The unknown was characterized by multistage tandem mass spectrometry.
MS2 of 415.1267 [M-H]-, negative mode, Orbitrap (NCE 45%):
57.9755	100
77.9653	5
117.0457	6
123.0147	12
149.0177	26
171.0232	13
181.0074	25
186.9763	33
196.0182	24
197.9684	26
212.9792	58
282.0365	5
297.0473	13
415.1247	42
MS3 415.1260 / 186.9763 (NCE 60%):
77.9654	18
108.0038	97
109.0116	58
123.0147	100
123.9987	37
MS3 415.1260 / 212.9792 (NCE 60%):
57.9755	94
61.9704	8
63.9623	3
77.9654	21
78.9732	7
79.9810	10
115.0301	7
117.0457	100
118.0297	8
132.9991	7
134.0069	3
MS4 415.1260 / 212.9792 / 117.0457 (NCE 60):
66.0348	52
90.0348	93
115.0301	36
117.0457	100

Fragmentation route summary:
C20H23N4O2S2-, minus C13H18N2 gives C7H5N2O2S2-
- Neutral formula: C20H24N4O2S2
- Structure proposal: NS(=O)(=O)c1ccc(NC(=S)N2CCN(CC=Cc3ccccc3)CC2)cc1
